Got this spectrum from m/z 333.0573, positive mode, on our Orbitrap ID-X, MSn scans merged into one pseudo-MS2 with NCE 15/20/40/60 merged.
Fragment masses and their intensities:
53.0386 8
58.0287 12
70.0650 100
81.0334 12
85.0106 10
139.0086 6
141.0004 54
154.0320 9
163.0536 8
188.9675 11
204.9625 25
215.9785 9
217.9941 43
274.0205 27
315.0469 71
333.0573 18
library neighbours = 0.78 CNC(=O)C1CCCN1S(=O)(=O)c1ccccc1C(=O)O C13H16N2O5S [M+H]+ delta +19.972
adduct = [M+H]+
candidate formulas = C12H16N2O5S2 (-0.1 ppm), C7H15Cl2FN8S (-0.4 ppm), C10H18FO7PS (+1.6 ppm); 46 CHNOPSFCl formulas within 5 ppm
formula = C12H16N2O5S2
precursor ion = C12H17N2O5S2+
smiles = CNC(=O)C1CCCN1S(=O)(=O)c1c(C)csc1C(=O)O
